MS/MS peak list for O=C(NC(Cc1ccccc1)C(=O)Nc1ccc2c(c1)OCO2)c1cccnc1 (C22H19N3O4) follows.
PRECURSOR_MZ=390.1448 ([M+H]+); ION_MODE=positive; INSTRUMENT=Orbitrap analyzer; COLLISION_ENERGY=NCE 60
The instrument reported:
Product m/z | Height | ion
:-: | :-: | :-:
70.0647 | 5 | 
78.0335 | 19 | C5H4N+
79.0413 | 8 | C5H5N+
96.0440 | 6 | C5H6NO+
106.0284 | 100 | C6H4NO+
108.0441 | 7 | C6H6NO+
130.0649 | 17 | C9H8N+
131.0681 | 12 | 
134.0472 | 35 | C7H6N2O+
196.0757 | 11 | 
198.0911 | 8 | 
225.1024 | 32 | C14H13N2O+
